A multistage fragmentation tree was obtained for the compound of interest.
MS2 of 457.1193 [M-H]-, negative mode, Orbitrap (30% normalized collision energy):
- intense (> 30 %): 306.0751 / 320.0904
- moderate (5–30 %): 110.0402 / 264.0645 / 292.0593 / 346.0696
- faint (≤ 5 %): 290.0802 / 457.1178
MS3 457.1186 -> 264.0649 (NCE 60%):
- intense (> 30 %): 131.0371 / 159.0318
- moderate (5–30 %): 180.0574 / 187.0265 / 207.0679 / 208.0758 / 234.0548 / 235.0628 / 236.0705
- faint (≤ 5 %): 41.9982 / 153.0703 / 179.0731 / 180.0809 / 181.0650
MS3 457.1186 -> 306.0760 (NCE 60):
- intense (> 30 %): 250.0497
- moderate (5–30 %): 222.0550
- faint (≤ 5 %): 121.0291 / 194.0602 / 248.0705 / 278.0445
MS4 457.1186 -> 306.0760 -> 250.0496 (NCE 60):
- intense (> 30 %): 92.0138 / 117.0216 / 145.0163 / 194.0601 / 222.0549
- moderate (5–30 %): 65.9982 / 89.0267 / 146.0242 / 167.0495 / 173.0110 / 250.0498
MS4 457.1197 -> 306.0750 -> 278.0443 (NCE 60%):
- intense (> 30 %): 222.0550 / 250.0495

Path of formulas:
C26H18FN2O5- -(C10H8FNO2)-> C16H10NO3-
C26H18FN2O5- -(C8H6FNO)-> C18H12NO4- -(C3H4O)-> C15H8NO3-
C26H18FN2O5- -(C8H6FNO)-> C18H12NO4- -(C2H4)-> C16H8NO4-
1. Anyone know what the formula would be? C26H19FN2O5
2. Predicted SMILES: O=C(Cn1cc(C(=O)c2ccccc2)c(=O)c2cc3c(cc21)OCCO3)Nc1ccc(F)cc1
